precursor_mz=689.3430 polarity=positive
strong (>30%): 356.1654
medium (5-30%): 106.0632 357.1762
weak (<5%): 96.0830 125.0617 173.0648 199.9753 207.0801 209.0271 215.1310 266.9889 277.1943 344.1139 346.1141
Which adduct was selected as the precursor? [2M+Na]+
Which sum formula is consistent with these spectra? C14H22F3N5O
Resolved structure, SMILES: CCn1cnnc1C1CCN(CC(=O)N(C)CC(F)(F)F)CC1
Instrument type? Bruker timsTOF Pro 2
Which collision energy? 60 eV
CCS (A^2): 243.6
